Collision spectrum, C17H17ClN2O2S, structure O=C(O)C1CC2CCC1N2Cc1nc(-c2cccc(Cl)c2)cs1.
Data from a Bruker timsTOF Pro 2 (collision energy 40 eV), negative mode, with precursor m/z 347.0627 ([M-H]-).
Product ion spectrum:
[193.9838,100] C9H5ClNS- / [166.9730,19] / [158.0065,5] C9H4NS-
CCS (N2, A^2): 192.3
